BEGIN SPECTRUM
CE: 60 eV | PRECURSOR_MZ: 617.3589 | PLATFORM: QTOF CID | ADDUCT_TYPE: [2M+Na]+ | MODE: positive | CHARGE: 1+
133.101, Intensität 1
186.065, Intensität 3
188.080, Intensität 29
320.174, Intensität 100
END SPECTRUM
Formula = C18H23N3O
Smiles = Cc1ccc(C(C)N(C)C(=O)c2cc3n(n2)CCC3)c(C)c1
